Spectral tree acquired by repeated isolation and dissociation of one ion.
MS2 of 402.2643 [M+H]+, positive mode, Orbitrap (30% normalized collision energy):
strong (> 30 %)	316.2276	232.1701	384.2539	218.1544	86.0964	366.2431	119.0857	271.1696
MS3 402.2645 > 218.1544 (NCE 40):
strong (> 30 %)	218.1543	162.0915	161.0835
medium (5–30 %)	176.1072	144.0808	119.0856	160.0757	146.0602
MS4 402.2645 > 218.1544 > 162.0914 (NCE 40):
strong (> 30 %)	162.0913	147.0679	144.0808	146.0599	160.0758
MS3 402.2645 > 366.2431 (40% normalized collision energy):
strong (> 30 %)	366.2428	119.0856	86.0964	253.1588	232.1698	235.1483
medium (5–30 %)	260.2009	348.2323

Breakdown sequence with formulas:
C24H36NO4+ -(H4O2)-> C24H32NO2+
{"formula": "C24H35NO4", "class": "Organoheterocyclic compounds > Isoindoles and derivatives > Isoindolines", "smiles": "C1(=O)C=CCC(O)CCC(C)=CC2C=C(C)C(C)C3C(CC(C)C)NC(=O)C23O1"}
